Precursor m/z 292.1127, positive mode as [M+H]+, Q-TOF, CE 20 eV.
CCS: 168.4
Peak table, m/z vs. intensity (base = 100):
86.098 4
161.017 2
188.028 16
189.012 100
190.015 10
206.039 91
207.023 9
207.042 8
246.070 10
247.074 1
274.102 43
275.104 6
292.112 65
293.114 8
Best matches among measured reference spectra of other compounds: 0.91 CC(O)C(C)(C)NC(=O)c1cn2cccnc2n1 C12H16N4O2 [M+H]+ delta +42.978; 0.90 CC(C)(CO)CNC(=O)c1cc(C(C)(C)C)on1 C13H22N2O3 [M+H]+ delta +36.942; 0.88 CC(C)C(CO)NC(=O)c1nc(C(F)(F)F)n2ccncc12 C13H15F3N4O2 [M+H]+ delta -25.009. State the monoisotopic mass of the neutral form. 291.1041. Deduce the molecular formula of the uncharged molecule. C14H17N3O2S. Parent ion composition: C14H18N3O2S+. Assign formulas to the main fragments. 274.102 C14H16N3OS+, 246.070 C12H12N3OS+, 206.039 C9H8N3OS+, 189.012 C9H5N2OS+, 188.028 C9H6N3S+, 86.098 C5H12N+. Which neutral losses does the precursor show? H2O (water) to 274.102. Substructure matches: amide, alcohol, pyridine, thiazole. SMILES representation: CCC(CCO)NC(=O)c1csc(-c2ccccn2)n1.
